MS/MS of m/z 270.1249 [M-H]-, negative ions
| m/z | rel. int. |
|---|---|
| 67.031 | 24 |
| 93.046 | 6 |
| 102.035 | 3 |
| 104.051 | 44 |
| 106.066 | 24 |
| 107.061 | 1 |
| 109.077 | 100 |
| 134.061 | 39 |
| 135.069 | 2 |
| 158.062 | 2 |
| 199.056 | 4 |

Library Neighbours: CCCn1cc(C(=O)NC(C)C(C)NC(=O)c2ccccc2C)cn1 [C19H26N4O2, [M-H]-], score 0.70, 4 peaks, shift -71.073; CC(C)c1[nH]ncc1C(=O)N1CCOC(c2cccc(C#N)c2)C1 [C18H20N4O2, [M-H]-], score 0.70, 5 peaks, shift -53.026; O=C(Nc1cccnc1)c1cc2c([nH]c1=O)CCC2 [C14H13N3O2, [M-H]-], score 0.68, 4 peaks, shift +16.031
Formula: C15H17N3O2
Groups: amide; benzene ring; pyrazole
Smiles: CC(C)n1cc(C(=O)Nc2ccc3c(c2)COC3)cn1
Instrument: Bruker timsTOF Pro 2
Collision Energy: 40 eV
Ccs: 174.5
